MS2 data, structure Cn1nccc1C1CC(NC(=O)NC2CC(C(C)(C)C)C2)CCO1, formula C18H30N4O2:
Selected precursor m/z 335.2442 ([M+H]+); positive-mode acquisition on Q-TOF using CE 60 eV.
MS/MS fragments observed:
s (>30%): [121.0761 [C7H9N2+]; 109.0763 [C6H9N2+]; 83.0491 [C5H7O+]; 83.0605 [C4H7N2+]; 95.0607 [C5H7N2+]; 135.0916 [C8H11N2+]; 94.0651 [C6H8N+]; 208.1083 [C10H14N3O2+]; 132.0680 [C8H8N2+]; 106.0650 [C7H8N+]]
m (5-30%): [80.0494 [C5H6N+]; 147.0916 [C9H11N2+]; 74.0604 [C3H8NO+]; 131.0603 [C8H7N2+]; 77.0387; 105.0450 [C6H5N2+]; 119.0607 [C7H7N2+]; 126.0551 [C6H8NO2+]; 79.0544; 93.0574 [C6H7N+]]
Collision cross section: 195.5
